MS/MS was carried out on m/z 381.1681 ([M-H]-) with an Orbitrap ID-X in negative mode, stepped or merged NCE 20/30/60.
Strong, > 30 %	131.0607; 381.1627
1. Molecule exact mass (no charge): 382.1753
2. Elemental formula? C19H22N6O3
3. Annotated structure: Cn1c(N2CCC(NC(=O)Cc3cn4ccccc4n3)C2)cc(=O)n(C)c1=O
